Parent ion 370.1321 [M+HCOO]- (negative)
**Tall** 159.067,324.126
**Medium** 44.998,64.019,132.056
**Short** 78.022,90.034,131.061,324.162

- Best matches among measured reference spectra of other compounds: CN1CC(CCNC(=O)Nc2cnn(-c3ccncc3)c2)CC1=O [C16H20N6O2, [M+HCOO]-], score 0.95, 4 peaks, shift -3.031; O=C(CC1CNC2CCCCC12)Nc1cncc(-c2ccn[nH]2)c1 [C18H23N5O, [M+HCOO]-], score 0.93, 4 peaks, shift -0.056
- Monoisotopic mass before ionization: 325.1339
- Formula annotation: C17H16FN5O
- Characteristic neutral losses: CH2O2 (formic acid from the adduct) to 324.126
- What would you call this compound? 3-cyclopropyl-N-[2-(4-fluorophenyl)ethyl]-[1,2,4]triazolo[4,3-b]pyridazine-6-carboxamide
- Compound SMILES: O=C(NCCc1ccc(F)cc1)c1ccc2nnc(C3CC3)n2n1
- Instrument: Orbitrap ID-X
- Which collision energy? stepped or merged NCE 15/20/60
